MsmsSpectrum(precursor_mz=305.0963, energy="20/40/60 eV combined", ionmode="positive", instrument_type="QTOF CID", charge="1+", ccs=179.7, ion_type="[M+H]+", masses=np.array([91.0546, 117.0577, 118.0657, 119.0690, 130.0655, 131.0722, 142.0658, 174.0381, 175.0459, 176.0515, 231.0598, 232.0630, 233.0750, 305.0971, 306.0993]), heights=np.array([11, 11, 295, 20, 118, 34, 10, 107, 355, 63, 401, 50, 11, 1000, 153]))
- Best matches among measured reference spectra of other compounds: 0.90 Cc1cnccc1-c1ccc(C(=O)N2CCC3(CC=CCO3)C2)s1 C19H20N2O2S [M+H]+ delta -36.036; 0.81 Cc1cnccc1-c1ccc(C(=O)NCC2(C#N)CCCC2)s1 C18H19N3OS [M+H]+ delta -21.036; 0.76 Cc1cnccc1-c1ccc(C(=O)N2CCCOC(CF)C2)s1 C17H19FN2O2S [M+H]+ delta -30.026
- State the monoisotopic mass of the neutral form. 304.0882
- Elemental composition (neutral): C15H16N2O3S
- What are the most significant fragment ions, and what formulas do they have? 231.0598 C12H11N2OS+, 175.0459 C10H9NS+, 174.0381 C10H8NS+
- what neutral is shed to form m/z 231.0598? C3H6O2
- Molecular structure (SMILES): Cc1cnccc1-c1ccc(C(=O)N2CC(O)(CO)C2)s1
